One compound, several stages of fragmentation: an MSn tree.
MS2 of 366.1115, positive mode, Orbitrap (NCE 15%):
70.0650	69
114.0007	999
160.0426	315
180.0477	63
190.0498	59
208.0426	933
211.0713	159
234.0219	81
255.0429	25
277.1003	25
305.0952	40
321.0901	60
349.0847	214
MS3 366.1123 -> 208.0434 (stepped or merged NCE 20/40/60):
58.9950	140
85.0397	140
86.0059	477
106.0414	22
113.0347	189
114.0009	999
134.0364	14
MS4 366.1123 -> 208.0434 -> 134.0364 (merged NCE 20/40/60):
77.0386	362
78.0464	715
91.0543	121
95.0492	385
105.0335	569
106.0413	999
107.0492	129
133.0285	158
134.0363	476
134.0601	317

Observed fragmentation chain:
C16H20N3O5S+ -(C6H10N2O3)-> C10H10NO2S+ -(C2H4NS)-> C8H6O2+
What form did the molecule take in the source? [M+H]+
Which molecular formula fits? C16H19N3O5S
Class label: Organoheterocyclic compounds > Lactams > Beta lactams
Common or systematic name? amoxicillin
Structure, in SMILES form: CC1(C)SC2C(NC(=O)C(N)c3ccc(O)cc3)C(=O)N2C1C(=O)O
